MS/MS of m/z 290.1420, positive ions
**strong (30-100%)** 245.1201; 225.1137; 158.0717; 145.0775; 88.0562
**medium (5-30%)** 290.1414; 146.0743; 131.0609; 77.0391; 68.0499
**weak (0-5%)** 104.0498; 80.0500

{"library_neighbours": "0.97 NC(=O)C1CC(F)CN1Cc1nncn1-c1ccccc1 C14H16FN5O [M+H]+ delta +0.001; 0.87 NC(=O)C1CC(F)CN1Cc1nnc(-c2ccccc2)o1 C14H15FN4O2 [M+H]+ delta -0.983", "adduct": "[M+H]+", "formula": "C14H16FN5O", "smiles": "NC(=O)C1CC(F)CN1Cc1ncnn1-c1ccccc1", "name": "(2S,4R)-4-fluoro-1-[(1-phenyl-1H-1,2,4-triazol-5-yl)methyl]pyrrolidine-2-carboxamide", "instrument": "Bruker timsTOF Pro 2", "collision_energy": "stepped 20/40/60 eV", "ccs": "164.1"}
